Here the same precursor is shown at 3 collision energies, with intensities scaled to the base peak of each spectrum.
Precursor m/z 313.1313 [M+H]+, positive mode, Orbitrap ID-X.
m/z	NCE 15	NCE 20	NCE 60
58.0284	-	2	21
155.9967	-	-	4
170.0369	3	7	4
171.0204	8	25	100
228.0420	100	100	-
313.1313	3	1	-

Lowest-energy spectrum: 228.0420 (C10H11ClNO3+) on top. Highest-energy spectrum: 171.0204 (C8H8ClO2+) on top.
fragments: 228.0420 C10H11ClNO3+; 171.0204 C8H8ClO2+; 58.0284 C2H4NO+
formula: C15H21ClN2O3
smiles: COc1cc(CNC2CCCC2)cc(Cl)c1OCC(N)=O
name: 2-{2-chloro-4-[(cyclopentylamino)methyl]-6-methoxyphenoxy}acetamide
